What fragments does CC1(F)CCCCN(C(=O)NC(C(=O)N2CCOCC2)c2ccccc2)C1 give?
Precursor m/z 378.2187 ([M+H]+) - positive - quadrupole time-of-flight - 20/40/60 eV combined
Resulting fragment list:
strong (>30%): 116.051 [C5H7FNO+] 158.098 [C8H13FNO+] 263.156 [C15H20FN2O+] 291.151 [C16H20FN2O2+]
medium (5-30%): 90.035 95.086 [C7H11+] 96.045 [C5H6NO+] 138.092 [C8H12NO+] 176.108 243.150 [C15H19N2O+] 247.108 [C13H15N2O3+]
weak (<5%): 81.070 [C6H9+] 91.055 [C7H7+] 105.070 110.097 [C7H12N+] 112.113 [C7H14N+] 132.045 [C8H6NO+] 132.119 [C7H15FN+] 271.144 [C16H19N2O2+] 378.218 [C20H29FN3O3+]
CCS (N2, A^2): 189.4
